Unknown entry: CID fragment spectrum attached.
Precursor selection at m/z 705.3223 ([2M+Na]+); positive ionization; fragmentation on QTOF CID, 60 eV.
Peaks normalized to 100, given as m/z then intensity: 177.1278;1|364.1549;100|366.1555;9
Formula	C17H27NO4S
Smiles	CCOc1cc(C)c(S(=O)(=O)NCC2CCCO2)cc1C(C)C
